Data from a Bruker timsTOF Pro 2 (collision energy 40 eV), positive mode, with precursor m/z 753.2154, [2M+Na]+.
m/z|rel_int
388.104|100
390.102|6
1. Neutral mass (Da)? 365.1142
2. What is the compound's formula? C17H20ClN3O4
